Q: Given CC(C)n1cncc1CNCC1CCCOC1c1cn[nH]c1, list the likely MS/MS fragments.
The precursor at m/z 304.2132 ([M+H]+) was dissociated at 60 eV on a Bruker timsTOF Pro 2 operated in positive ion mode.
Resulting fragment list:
mz,intensity,formula
69.0454,19,C3H5N2+
80.0503,3,C5H6N+
81.0453,100,C4H5N2+
107.0609,6,C6H7N2+
123.0560,4,C6H7N2O+
135.0923,3,C8H11N2+
153.1027,8,C8H13N2O+
